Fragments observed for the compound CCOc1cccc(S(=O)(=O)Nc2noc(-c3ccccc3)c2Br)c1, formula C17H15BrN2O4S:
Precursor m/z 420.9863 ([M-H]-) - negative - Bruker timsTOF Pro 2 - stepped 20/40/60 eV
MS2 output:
Abundant [over 30%] at m/z 185.0279 [C8H9O3S-]	420.9868 [C17H14BrN2O4S-].
Less abundant [5 to 30%] at m/z 78.9188 [Br-]	121.0663 [C8H9O-].
Low abundance [up to 5%] at m/z 92.0265 [C6H4O-].
CCS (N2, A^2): 191.4
